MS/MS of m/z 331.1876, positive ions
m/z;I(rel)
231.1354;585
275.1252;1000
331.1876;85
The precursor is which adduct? [M+H]+
Possible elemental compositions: C16H22N6O2 (-0.3 ppm), C16H30N2OS2 (+1.1 ppm), C13H23FN6O3 (-3.8 ppm); 16 CHNOPSFCl formulas within 5 ppm
Give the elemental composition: C16H22N6O2
Assign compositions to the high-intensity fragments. 275.1252 C12H15N6O2+, 231.1354 C11H15N6+
Functional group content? carbamate; pyrrolidine
What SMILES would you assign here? CC(C)(C)OC(=O)N1CC2CN(c3ccc4nncn4n3)CC2C1
MS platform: Orbitrap ID-X
Which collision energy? 30% (normalized)
